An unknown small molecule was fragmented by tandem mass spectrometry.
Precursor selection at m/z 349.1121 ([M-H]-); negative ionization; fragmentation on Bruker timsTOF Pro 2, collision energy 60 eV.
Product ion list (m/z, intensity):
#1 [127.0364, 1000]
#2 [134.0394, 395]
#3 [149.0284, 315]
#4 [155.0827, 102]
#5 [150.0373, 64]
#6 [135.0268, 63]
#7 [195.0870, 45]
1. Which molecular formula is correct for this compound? C16H16F2N4O3
2. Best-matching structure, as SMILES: Nc1nnc(C23COCC2CN(C(=O)Cc2c(F)cccc2F)C3)o1
